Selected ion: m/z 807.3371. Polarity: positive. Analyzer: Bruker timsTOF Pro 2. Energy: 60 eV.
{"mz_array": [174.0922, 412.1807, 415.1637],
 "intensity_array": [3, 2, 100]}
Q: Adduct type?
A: [2M+Na]+
Q: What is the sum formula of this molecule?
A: C23H24N2O4
Q: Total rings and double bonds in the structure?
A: 13
Q: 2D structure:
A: O=C(CC1c2ccccc2CCN1C(C)=O)N1CCc2c(cccc2C(=O)O)C1
